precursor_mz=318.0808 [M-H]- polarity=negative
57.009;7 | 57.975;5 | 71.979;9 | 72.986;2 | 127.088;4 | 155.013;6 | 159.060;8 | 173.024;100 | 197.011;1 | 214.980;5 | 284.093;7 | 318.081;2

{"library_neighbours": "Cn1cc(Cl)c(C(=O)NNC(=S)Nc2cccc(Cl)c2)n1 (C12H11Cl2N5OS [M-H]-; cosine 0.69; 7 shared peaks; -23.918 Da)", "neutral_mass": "319.0870", "formula": "C11H18ClN5O2S", "precursor_ion": "C11H17ClN5O2S-", "name": "2-[(4-chloro-1-methyl-1H-pyrazol-3-yl)carbonyl]-N-(3-ethoxypropyl)hydrazinecarbothioamide", "smiles": "CCOCCCNC(=S)NNC(=O)c1nn(C)cc1Cl", "instrument": "Orbitrap ID-X", "collision_energy": "30% (normalized)"}
